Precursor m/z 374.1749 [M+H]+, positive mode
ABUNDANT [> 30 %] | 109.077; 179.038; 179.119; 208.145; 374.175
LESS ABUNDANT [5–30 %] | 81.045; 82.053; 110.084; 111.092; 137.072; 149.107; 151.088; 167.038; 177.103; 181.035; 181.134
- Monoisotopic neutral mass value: 373.1669
- Possible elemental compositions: C19H24ClN5O (+1.8 ppm), C15H29ClFNO6 (+2.4 ppm), C12H26F2N5O4P (-3.8 ppm), C12H27N3O10 (-5.4 ppm), C16H24FN3O6 (+7.3 ppm); 72 CHNOPSFCl formulas within 10 ppm
- Predicted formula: C19H24ClN5O
- Peak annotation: 208.145 C11H18N3O+; 181.134 C10H17N2O+; 179.119 C10H15N2O+; 179.038 C9H8ClN2+; 109.077 C6H9N2+
- Putative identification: (2S,3S)-N-[(5-chloro-1-methyl-1H-1,3-benzodiazol-2-yl)methyl]-2-(1-ethyl-1H-imidazol-2-yl)oxan-3-amine
- SMILES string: CCn1ccnc1C1OCCCC1NCc1nc2cc(Cl)ccc2n1C
- Which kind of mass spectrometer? Bruker timsTOF Pro 2
- Collision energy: 20/40/60 eV combined
- CCS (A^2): 189.5
